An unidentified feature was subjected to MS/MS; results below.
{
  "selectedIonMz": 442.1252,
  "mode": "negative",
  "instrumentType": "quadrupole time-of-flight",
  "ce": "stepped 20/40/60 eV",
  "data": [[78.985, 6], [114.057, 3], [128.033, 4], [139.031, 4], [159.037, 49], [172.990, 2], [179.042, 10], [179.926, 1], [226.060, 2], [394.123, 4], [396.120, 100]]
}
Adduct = [M+HCOO]-
Neutral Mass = 397.1272
Precursor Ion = C19H22F2N3O5S-
Fragments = 396.120 C18H20F2N3O3S-, 179.042 C9H5F2N2-, 159.037 C9H4FN2-
Neutral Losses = CH2O2 (formic acid from the adduct) to 396.120
Formula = C18H21F2N3O3S
Rdbe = 9
Groups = amide; sulfone; benzene ring; pyrazole; aryl fluoride
Smiles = C(C1CCC(NC(=O)c2ccn(-c3ccc(F)cc3F)n2)CC1)S(C)(=O)=O
